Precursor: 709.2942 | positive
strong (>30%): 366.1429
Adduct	[2M+Na]+
Formula	C18H21N3O4
Fragments	366.1429 C18H21N3NaO4+
Rdbe	10
Instrument	Bruker timsTOF Pro 2
Collision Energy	stepped 20/40/60 eV
Ccs	259.0
